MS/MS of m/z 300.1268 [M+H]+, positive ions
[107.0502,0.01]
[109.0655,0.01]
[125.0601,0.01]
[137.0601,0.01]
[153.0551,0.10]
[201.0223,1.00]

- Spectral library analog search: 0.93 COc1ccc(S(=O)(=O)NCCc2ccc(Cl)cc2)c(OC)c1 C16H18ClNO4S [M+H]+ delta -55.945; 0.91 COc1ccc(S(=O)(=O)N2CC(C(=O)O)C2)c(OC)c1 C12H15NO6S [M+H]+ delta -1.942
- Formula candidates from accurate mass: C14H21NO4S (+1.3 ppm), C11H22FNO5S (-2.5 ppm), C16H23Cl2N (-4.1 ppm); 30 CHNOPSFCl formulas within 10 ppm
- Composition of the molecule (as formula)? C14H21NO4S
- Interpret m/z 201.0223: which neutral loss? C6H13N
- Does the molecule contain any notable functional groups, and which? methoxy, sulfonamide, benzene ring
- Structure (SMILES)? COc1ccc(S(=O)(=O)NC2CCCCC2)c(OC)c1
- What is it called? N-cyclohexyl-2,4-dimethoxybenzene-1-sulfonamide
- Instrument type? Bruker timsTOF Pro 2
- Collision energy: 20 eV
- Collision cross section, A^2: 238.8
